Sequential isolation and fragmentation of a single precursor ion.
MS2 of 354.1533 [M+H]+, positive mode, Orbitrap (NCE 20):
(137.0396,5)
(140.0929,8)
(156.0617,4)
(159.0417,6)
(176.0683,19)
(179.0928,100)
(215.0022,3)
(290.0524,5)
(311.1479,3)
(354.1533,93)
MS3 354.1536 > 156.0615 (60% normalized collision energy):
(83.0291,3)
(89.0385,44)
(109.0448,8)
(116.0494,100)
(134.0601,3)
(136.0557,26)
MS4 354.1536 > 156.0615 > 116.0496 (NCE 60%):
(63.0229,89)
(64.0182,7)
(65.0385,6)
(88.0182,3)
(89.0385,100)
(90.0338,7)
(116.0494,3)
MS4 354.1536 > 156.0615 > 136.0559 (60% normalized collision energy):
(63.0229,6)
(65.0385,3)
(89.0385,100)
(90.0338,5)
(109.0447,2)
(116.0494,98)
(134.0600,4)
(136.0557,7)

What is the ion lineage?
C16H19F3N5O+ -(C8H11FN4O)-> C8H8F2N+ -(F2H2)-> C8H6N+
C16H19F3N5O+ -(C8H11FN4O)-> C8H8F2N+ -(FH)-> C8H7FN+
FORMULA	C16H18F3N5O
SMILES	CN1CCn2nc(NC(=O)NCc3ccccc3C(F)(F)F)cc2C1
